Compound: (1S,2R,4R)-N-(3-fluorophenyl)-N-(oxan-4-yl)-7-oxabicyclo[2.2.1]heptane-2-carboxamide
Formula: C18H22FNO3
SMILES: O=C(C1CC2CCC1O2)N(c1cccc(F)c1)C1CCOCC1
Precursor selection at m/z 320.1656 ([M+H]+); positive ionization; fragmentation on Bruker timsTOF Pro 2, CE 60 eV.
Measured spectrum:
abundant (above 30% of base peak): 77.0389,79.0545,81.0338
less abundant (5-30%): 67.0546,95.0294,110.0405,124.0558,148.0559
CCS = 173.2
